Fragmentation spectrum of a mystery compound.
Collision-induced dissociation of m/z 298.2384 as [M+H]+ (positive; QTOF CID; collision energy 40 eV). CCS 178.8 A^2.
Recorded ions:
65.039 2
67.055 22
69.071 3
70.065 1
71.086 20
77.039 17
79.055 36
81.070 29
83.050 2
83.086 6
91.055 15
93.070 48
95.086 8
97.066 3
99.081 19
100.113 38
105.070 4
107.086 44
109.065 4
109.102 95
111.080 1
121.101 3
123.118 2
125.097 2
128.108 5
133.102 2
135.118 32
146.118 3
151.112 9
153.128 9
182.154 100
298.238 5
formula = C17H31NO3
smiles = C(NC1CCC2(CCOCC2)CC1)C(CC)(CC)C(=O)O
